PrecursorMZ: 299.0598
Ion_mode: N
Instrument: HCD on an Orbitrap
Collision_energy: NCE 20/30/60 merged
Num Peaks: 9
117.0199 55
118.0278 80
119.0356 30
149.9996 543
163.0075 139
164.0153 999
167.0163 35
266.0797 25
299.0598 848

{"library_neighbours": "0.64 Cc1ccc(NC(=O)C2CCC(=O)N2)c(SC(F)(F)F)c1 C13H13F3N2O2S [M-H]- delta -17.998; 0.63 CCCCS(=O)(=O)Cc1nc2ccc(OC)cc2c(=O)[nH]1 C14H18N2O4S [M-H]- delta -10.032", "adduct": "[M-H]-", "formula": "C14H12N4O2S", "smiles": "COc1ccc(C(=O)CSc2ncnc3nc[nH]c23)cc1"}
